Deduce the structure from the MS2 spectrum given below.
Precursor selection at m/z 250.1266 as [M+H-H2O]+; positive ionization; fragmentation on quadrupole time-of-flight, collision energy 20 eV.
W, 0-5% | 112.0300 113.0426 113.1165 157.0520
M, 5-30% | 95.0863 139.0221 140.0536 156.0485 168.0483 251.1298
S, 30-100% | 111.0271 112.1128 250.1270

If [M+H-H2O]+ is correct, the neutral compound is 250.1266 + 17.0033 = 267.1299 Da.
Against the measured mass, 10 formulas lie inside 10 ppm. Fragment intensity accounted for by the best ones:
C11H22FNO3S -2.1 ppm, 84%
C14H21NO2S +2.2 ppm, 92%
C11H19F2NO4 +6.3 ppm, 48%
C10H21NO7 -7.2 ppm, 43%
C7H18FN7OS +8.0 ppm, 76%
C14H21NO2S is favoured by the fragmentation data (+2.2 ppm; RDBE 5).
Given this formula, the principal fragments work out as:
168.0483 C8H10NOS+, loss of C6H10
156.0485 C7H10NOS+, loss of C7H10
140.0536 C7H10NS+, loss of C7H10O
139.0221 C7H7OS+, loss of C7H13N
112.1128 C7H14N+, loss of C7H6OS
111.0271 C6H7S+, loss of C8H13NO
95.0863 C7H11+, loss of C7H9NOS
Bond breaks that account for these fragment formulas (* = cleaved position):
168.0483 *CNC(=O)C(C)c1cccs1
156.0485 *NC(=O)C(C)c1cccs1
139.0221 *C(=O)C(C)c1cccs1
112.1128 *NCC1(*)CCCCC1
Solution: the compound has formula C14H21NO2S and SMILES CC(C(=O)NCC1(O)CCCCC1)c1cccs1.
